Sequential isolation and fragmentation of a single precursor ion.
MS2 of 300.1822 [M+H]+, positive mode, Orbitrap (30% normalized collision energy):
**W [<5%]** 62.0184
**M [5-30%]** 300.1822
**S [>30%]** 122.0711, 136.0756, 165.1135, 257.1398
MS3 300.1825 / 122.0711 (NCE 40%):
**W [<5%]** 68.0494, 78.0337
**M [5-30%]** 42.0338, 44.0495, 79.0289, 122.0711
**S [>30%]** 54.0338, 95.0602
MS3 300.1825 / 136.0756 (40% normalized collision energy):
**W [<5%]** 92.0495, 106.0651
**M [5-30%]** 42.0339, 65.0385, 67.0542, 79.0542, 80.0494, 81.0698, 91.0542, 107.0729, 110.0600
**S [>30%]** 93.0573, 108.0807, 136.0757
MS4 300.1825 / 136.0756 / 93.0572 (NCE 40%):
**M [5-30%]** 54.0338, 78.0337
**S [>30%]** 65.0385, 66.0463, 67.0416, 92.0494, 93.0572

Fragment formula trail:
C16H22N5O+, minus C10H14N2O gives C6H8N3+
C16H22N5O+, minus C8H12N4 gives C8H10NO+, minus C2H3O gives C6H7N+
Which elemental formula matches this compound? C16H21N5O
Proposed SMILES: Cc1cc(C)c(CNc2ncnc3c2CN(C)CC3)c(=O)[nH]1
